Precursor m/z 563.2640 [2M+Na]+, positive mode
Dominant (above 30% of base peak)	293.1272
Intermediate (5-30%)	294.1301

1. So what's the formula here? C16H18N2O2
2. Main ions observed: 293.1272 C16H18N2NaO2+
3. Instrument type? Bruker timsTOF Pro 2
4. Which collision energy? 40 eV
5. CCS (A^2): 249.5
